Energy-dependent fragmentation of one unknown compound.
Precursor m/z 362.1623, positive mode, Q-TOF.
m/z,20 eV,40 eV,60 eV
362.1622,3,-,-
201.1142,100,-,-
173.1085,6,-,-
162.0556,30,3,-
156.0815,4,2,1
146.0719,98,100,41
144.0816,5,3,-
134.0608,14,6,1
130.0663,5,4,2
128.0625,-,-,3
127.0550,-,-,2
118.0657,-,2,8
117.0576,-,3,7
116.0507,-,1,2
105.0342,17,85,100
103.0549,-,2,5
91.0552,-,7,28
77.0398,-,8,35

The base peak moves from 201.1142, C11H13N4+, at the lowest energy to 105.0342, C7H5O+, at the highest.
adduct: [M+H]+
fragments: 201.1142 C11H13N4+, 162.0556 C9H8NO2+, 146.0719 C8H8N3+, 134.0608 C8H8NO+, 105.0342 C7H5O+, 77.0398 C6H5+
formula: C20H19N5O2
smiles: O=C(NCC(=O)N1CC(n2cc(-c3ccccc3)nn2)C1)c1ccccc1
